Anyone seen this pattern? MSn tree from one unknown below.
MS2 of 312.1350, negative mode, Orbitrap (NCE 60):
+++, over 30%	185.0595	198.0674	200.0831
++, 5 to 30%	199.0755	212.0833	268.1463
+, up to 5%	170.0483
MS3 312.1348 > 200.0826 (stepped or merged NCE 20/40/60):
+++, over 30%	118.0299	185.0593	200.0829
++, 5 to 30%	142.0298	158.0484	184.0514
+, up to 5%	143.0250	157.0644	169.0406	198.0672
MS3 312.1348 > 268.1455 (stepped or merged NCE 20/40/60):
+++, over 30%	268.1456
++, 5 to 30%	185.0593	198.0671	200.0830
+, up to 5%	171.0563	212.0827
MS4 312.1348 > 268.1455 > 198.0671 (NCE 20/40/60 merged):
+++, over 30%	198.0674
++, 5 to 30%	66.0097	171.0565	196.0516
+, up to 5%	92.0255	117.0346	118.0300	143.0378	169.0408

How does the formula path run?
C17H18N3O3- -(C6H8O2)-> C11H10N3O-
C17H18N3O3- -(CO2)-> C16H18N3O- -(C5H10)-> C11H8N3O-
ADDUCT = [M-H]-
FORMULA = C17H19N3O3
SMILES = COc1ccc(-c2cc(N3CCCC(C(=O)O)C3)ncn2)cc1
